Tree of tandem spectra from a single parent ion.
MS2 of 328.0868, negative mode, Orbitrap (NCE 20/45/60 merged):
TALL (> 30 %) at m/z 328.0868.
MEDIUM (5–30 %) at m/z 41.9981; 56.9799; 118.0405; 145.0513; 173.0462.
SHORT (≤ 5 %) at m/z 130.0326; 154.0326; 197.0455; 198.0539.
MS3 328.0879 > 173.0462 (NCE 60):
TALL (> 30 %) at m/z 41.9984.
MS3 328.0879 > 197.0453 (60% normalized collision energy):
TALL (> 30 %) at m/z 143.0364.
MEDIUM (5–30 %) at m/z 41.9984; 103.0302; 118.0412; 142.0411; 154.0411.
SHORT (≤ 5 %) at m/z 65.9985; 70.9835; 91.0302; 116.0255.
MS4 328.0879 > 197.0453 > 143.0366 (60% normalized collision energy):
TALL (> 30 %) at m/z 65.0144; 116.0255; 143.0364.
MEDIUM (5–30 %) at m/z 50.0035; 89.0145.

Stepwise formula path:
C15H14N5O2S- -(C7H9NOS)-> C8H5N4O-
ADDUCT	[M-H]-
FORMULA	C15H15N5O2S
NAME	N-({3H-imidazo[4,5-b]pyridin-2-yl}methyl)-2-(oxolan-2-yl)-1,3-thiazole-4-carboxamide
SMILES	c12ncccc1[nH]c(CNC(=O)c1csc(C3CCCO3)n1)n2
